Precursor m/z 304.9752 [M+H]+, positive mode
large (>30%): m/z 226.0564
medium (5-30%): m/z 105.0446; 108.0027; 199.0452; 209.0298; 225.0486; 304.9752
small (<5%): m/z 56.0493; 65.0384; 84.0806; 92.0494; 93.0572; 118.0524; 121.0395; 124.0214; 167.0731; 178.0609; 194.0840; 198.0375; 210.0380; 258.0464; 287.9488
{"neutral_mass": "303.9670", "formula": "C13H9BrN2S", "neutral_losses": "Br (a bromine radical) to 226.0564; BrH (hydrogen bromide) to 225.0486", "smiles": "Nc1ccc(-c2nc3ccc(Br)cc3s2)cc1", "instrument": "Orbitrap ID-X", "collision_energy": "NCE 60"}
